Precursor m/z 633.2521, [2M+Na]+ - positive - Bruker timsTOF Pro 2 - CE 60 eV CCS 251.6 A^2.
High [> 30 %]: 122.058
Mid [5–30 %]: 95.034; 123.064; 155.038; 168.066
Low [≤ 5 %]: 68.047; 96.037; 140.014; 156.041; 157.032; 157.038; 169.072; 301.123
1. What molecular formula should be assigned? C14H19N5OS
2. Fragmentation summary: 122.058 C5H9NNaO+
3. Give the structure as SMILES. Cc1ccc(-n2nnnc2SC(C)C(=O)N(C)C)c(C)c1
